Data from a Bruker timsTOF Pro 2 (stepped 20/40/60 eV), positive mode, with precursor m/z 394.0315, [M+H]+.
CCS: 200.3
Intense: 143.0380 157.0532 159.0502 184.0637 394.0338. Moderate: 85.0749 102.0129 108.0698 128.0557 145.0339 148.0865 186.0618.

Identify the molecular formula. C17H17BrClN3O
Structure, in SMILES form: CCc1ncc(Cl)c(C(=O)NC2CC(c3ccc(Br)cc3)C2)n1
What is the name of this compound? 5-chloro-2-ethyl-N-[(1r,3r)-3-(4-bromophenyl)cyclobutyl]pyrimidine-4-carboxamide
